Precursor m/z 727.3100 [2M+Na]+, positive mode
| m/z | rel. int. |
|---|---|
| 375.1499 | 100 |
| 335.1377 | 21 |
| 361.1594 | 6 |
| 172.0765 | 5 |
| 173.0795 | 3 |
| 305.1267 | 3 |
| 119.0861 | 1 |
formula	C18H22F2N2O3
groups	amide, aniline nitrogen, benzene ring, pyrrolidine
smiles	O=C(NC1CCN(c2ccccc2OC(F)F)C1)C1CC2CCC1O2
instrument	Bruker timsTOF Pro 2
collision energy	stepped 20/40/60 eV
ccs	260.3
